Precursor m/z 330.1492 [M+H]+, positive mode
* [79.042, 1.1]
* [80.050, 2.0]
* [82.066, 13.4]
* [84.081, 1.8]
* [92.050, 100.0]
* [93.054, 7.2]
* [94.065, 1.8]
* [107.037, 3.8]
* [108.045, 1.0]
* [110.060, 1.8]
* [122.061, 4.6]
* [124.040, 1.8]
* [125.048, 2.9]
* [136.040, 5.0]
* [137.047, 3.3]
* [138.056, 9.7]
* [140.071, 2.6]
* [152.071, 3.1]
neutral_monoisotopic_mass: 329.1409
Which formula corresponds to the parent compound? C14H23N3O4S
Assign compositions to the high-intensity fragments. 152.071 C8H10NO2+, 138.056 C7H8NO2+, 137.047 C7H7NO2+, 136.040 C7H6NO2+, 122.061 C7H8NO+, 107.037 C6H5NO+, 92.050 C6H6N+, 82.066 C5H8N+
Precursor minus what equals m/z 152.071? C6H14N2O2S
SMILES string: CCNS(=O)(=O)C1CCN(Cc2nccc(OC)c2OC)C1
Instrument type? Bruker timsTOF Pro 2
Energy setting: 60 eV
Collision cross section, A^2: 171.9
